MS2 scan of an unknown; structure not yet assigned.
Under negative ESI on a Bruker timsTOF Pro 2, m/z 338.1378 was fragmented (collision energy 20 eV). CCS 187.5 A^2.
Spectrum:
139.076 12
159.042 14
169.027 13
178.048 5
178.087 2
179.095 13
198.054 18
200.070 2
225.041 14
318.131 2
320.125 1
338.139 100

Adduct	[M-H]-
Formula	C18H20F3NO2
Smiles	O=C(CC1CCCCC1O)NCC#Cc1ccc(C(F)(F)F)cc1
